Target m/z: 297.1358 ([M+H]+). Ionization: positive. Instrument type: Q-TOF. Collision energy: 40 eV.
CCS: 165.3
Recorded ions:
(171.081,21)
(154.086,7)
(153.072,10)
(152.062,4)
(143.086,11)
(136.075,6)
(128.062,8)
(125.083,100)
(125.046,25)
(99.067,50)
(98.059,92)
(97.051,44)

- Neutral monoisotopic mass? 296.1273
- Formula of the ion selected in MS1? C16H17N4O2+
- Key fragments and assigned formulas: 125.083 C5H9N4+, 99.067 C3H7N4+, 97.051 C3H5N4+
- m/z 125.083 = C5H9N4+
- m/z 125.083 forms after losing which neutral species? C11H8O2
- What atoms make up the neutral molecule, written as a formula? C16H16N4O2
- Double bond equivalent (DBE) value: 11
- Which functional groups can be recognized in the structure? amide; benzene ring
- Can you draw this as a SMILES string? N(C(=O)C(C)Oc1cccc2ccccc12)c1ncnn1C
